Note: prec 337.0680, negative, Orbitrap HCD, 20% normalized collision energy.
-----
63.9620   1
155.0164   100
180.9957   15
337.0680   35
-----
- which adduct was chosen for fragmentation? [M-H]-
- Monoisotopic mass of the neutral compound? 338.0759
- Which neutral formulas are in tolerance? C13H20FO5PS (-0.1 ppm), C15H18N2O3S2 (-1.8 ppm), C10H21F2O6PS (-3.5 ppm), C15H15FN2O4S (+4.8 ppm); 54 CHNOPSFCl formulas within 5 ppm
- Molecular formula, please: C15H18N2O3S2
- The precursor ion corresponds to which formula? C15H17N2O3S2-
- Lost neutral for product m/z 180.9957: C7H12N2S
- Moieties: amide, sulfone, benzene ring, thiazole
- Predicted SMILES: CC(C)(C)c1csc(NC(=O)CS(=O)(=O)c2ccccc2)n1
